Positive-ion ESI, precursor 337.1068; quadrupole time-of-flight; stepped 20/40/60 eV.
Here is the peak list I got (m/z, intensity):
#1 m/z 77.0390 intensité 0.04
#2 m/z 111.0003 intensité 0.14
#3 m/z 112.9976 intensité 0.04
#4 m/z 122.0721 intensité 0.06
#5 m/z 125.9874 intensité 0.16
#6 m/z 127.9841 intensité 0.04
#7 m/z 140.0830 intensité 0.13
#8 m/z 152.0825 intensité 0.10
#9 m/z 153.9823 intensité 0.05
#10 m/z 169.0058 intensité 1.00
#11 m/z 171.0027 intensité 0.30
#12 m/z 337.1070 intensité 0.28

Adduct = [M+H]+
Formula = C15H17ClN4O3
Smiles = COc1cc(Cl)ccc1C(=O)NCC1CCOC1c1ncn[nH]1
